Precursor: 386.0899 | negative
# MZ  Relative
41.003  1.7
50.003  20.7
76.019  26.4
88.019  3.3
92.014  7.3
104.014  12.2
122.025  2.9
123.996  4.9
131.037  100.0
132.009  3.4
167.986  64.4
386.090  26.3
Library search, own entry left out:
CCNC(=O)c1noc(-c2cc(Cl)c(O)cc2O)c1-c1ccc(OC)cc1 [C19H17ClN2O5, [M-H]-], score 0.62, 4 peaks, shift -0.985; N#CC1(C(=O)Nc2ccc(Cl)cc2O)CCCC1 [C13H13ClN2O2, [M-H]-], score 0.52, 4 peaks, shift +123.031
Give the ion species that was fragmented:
[M-H]-
Possible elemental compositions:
C20H21NO3S2 (+2.3 ppm), C19H18ClN3O4 (-3.6 ppm), C10H20ClFN7O4P (-3.9 ppm), C15H28Cl2NO2PS (+4.2 ppm); 79 CHNOPSFCl formulas within 5 ppm
Neutral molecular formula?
C19H18ClN3O4
Based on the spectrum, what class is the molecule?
Azoles / Pyrazoles
Structure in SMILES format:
Clc1cc(-c2n[nH]c(C(=O)NCC)c2-c2ccc(OC)cc2)c(O)cc1O
Instrument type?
Orbitrap ID-X, MSn scans merged into one pseudo-MS2
Which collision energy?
merged NCE 20/40/45/60
